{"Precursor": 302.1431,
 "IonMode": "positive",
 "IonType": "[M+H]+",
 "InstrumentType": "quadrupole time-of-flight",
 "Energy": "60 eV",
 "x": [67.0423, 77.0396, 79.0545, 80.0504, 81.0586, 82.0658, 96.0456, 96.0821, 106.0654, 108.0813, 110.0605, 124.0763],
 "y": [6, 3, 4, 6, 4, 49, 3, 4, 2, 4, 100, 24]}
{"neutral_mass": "301.1348", "precursor_ion": "C14H24NO4S+", "fragments": "124.0763 C7H10NO+; 110.0605 C6H8NO+; 96.0821 C6H10N+; 82.0658 C5H8N+; 81.0586 C5H7N+; 80.0504 C5H6N+; 79.0545 C6H7+; 67.0423 C4H5N+", "formula": "C14H23NO4S", "groups": "alcohol", "smiles": "CCc1noc(C)c1CS(=O)(=O)CC1(O)CCCCC1", "name": "1-{[(3-ethyl-5-methyl-1,2-oxazol-4-yl)methanesulfonyl]methyl}cyclohexan-1-ol"}
